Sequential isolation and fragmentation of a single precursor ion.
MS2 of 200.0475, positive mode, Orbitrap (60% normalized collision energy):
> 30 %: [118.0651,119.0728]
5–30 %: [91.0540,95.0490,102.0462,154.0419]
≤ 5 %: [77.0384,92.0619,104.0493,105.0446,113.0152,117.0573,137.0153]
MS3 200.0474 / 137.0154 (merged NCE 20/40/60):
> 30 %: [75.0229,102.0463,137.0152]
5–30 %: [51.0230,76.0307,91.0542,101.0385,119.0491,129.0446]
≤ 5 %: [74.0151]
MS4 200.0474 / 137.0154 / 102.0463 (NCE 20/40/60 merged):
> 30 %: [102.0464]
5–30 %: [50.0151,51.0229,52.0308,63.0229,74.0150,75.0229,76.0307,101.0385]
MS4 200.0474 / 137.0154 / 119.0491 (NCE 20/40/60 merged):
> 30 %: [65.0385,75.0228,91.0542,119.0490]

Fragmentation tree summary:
C9H11ClNO2+, minus CH5NO2 gives C8H6Cl+, minus Cl gives C8H6+
{"adduct": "[M+H]+", "formula": "C9H10ClNO2", "smiles": "NC(Cc1ccc(Cl)cc1)C(=O)O", "name": "Fenclonine"}
